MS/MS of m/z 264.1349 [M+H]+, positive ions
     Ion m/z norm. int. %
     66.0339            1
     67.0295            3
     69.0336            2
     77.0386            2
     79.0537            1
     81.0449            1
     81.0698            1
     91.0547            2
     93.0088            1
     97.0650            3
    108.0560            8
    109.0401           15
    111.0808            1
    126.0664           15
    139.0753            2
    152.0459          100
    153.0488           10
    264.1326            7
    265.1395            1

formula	C13H17N3O3
fragments	152.0459 C6H6N3O2+; 126.0664 C5H8N3O+; 109.0401 C5H5N2O+
smiles	Cc1cc(NC(=O)C2CCOC2C2CC2)nc(=O)[nH]1
instrument	Bruker timsTOF Pro 2
collision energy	stepped 20/40/60 eV
ccs	163.9
